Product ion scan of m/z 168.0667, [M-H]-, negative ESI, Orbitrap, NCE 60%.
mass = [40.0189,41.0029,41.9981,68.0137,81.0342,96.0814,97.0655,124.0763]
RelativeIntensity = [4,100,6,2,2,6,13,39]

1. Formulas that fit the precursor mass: C8H11NO3 (+0.5 ppm), C6H13F2NS (+1.8 ppm)
2. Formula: C8H11NO3
3. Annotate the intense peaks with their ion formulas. 124.0763 C7H10NO-; 96.0814 C6H10N-; 40.0189 C2H2N-
4. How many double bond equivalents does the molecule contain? 4
5. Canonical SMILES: CC(C)(C)c1ncc(C(=O)O)o1
